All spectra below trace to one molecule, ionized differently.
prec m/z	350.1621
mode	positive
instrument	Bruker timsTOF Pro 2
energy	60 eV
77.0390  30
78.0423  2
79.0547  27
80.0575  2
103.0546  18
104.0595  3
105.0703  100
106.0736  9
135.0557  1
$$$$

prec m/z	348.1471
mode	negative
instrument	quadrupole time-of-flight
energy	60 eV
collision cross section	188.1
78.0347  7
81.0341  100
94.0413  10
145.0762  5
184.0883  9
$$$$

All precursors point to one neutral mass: 349.1548 from 350.1621 as [M+H]+, 349.1544 from 348.1471 as [M-H]-.
Q: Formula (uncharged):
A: C19H19N5O2
Q: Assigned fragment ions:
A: from the [M-H]- precursor, 184.0883 C11H10N3-, 94.0413 C4H4N3-, 78.0347 C5H4N-
Q: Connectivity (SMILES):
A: Cc1cccc(Cn2nccc2NC(=O)C(=O)NCc2cccnc2)c1
